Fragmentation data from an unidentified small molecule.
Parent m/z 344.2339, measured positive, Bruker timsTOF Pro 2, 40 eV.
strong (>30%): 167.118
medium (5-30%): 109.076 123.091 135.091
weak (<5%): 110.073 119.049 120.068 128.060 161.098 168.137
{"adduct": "[M+H]+", "formula": "C20H29N3O2", "smiles": "COCCn1nc(C)c(CNCc2ccc3c(c2)CC(C)(C)O3)c1C"}
